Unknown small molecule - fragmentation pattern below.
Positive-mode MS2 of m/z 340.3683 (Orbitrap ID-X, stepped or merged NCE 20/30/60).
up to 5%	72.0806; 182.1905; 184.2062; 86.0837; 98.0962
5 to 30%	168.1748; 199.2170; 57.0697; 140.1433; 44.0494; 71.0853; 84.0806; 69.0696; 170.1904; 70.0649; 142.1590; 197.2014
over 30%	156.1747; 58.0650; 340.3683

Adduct [M+H]+ -> M = 340.3683 - 1.0073 = 339.3610 Da
Candidate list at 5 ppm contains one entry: C21H45N3 (-1.0 ppm, RDBE 1).
Product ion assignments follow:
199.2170 C12H27N2+, loss of C9H19N
168.1748 C11H22N+, loss of C10H24N2
156.1747 C10H22N+, loss of C11H24N2
140.1433 C9H18N+, loss of C12H28N2
84.0806 C5H10N+, loss of C16H36N2
71.0853 C5H11+, loss of C16H35N3
58.0650 C3H8N+, loss of C18H38N2
57.0697 C4H9+, loss of C17H37N3; butyl cation
44.0494 C2H6N+, loss of C19H40N2
Hit: hexetidine, C21H45N3, CCCCC(CC)CN1CN(CC(CC)CCCC)CC(C)(N)C1
Into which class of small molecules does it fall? Organoheterocyclic compounds / Diazinanes
